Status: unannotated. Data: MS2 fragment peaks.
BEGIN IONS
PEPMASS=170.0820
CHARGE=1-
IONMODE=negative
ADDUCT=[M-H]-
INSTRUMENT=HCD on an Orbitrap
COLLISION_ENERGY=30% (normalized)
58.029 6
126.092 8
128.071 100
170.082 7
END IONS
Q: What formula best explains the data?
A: C8H13NO3
Q: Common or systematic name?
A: 1-acetamidocyclopentane-1-carboxylic acid
Q: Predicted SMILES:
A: C(C)(=O)NC1(C(=O)O)CCCC1
